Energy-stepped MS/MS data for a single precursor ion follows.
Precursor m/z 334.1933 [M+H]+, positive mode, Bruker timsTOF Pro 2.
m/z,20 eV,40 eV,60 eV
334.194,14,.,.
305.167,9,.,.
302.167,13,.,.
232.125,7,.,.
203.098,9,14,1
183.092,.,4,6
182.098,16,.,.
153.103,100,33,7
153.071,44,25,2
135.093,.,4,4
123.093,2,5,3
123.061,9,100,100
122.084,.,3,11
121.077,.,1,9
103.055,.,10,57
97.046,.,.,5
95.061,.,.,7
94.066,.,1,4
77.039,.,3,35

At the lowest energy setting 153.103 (C8H13N2O+) is the base peak; at the highest, 123.061 (C8H8F+) is.
Which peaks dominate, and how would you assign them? 302.167 C17H21FN3O+; 182.098 C10H13FNO+; 153.103 C8H13N2O+; 153.071 C9H10FO+; 123.061 C8H8F+; 122.084 C7H10N2+; 103.055 C8H7+; 77.039 C6H5+
Which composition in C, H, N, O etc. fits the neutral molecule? C18H24FN3O2
Identify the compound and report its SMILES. COCc1cc(CNCC2CCOC2c2ccnn2C)ccc1F
